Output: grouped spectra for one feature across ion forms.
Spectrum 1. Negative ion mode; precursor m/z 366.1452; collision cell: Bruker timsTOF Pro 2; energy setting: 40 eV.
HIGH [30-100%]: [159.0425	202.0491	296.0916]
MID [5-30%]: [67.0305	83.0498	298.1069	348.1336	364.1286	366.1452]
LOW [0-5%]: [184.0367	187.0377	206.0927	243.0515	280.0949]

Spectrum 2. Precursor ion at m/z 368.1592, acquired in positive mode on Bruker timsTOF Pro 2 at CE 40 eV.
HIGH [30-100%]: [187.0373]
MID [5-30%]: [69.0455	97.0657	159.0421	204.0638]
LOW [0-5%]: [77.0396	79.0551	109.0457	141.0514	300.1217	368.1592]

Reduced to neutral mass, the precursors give 367.1525 from 366.1452 as [M-H]-; 367.1519 from 368.1592 as [M+H]+.
Formula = C18H20F3N3O2
Fragments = from the [M-H]- precursor, 348.1336 C18H17F3N3O-, 202.0491 C9H7F3NO-, 159.0425 C8H6F3-, 83.0498 C5H7O-, 67.0305 C3H3N2-
Smiles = Cc1cc(C(F)(F)F)ccc1C(=O)NC1CC(Cn2ccnc2)CC1O
